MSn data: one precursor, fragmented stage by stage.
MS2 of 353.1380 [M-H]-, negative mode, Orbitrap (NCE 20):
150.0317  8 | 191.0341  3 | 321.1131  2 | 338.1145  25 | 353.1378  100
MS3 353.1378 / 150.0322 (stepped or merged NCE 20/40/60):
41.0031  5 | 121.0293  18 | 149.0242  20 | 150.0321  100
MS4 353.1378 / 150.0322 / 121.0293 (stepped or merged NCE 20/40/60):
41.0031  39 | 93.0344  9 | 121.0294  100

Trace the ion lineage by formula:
C21H21O5-, minus C13H15O2 gives C8H6O3-, minus CHO gives C7H5O2-
Which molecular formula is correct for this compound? C21H22O5. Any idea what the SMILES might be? COc1c(C=CC(=O)c2ccc(O)c(CC=C(C)C)c2)ccc(O)c1O. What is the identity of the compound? Licochalcone D.
